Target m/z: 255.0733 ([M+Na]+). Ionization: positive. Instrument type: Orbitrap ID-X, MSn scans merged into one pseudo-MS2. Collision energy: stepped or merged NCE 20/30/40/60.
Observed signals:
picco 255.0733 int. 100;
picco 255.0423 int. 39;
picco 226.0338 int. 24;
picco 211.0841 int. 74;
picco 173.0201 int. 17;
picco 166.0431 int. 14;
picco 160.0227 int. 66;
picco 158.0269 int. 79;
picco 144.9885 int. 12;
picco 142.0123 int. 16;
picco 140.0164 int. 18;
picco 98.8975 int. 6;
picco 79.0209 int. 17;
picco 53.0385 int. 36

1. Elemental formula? C12H12N2O3
2. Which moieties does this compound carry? carboxylic acid, methoxy, benzene ring, imidazole
3. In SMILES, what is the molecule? c1nc(C(=O)O)cn1-c1cc(C)ccc1OC
